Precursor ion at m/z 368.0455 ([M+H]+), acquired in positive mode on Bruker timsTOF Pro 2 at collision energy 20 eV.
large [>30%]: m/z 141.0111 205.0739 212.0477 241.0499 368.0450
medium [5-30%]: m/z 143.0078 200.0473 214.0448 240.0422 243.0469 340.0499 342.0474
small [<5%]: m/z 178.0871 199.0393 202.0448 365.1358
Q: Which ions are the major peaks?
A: 340.0499 C16H16Cl2NO3+; 240.0422 C11H11ClNO3+; 212.0477 C10H11ClNO2+; 205.0739 C11H11NO3+; 200.0473 C9H11ClNO2+; 141.0111 C7H6ClO+
Q: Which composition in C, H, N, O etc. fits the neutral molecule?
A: C17H15Cl2NO4
Q: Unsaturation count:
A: 10
Q: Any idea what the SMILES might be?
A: O=C(COc1ccccc1Cl)Nc1cc2c(cc1Cl)OCCCO2
